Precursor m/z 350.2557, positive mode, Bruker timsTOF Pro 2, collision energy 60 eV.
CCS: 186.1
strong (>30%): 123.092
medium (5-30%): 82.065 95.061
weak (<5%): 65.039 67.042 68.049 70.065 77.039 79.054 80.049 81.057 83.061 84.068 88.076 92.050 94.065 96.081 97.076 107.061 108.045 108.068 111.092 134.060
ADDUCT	[M+H]+
FORMULA	C18H31N5O2
SMILES	CCc1nn(C)cc1CN1CCN(C(C)C(=O)N2CCOCC2)CC1
NAME	2-{4-[(3-ethyl-1-methyl-1H-pyrazol-4-yl)methyl]piperazin-1-yl}-1-(morpholin-4-yl)propan-1-one
